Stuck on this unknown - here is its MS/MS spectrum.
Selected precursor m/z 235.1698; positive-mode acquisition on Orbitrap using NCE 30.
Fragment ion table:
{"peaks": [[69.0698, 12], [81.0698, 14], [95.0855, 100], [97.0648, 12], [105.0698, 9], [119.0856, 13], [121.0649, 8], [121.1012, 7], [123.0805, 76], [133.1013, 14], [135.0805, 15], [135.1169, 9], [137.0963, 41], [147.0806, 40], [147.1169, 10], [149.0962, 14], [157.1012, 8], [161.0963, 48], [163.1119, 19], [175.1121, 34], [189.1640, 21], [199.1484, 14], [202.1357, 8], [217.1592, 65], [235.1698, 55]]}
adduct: [M+H]+
formula: C15H22O2
smiles: CC(C)=C1CC2(C)C(=CC1=O)CCC(O)C2C
name: Isopetasol
reported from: Petasites pyrenaicus, Petasites hybridus, Petasites fragrans, Petasites formosanus
